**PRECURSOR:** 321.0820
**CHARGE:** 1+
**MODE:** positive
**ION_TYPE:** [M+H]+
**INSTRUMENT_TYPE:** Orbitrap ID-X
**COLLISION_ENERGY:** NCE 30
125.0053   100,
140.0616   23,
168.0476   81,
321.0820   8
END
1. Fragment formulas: 168.0476 C8H10NOS+; 140.0616 C6H7FN3+; 125.0053 C6H5OS+
2. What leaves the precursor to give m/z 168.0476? C6H4FN3O
3. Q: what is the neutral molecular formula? C14H13FN4O2S
4. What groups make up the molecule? amide, lactam, piperazine, thiophene, pyrimidine, aryl fluoride
5. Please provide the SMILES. C1CN(c2ncc(F)cn2)C(=O)CN1C(=O)c1cc(C)cs1
6. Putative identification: 1-(5-fluoropyrimidin-2-yl)-4-(4-methylthiophene-2-carbonyl)piperazin-2-one
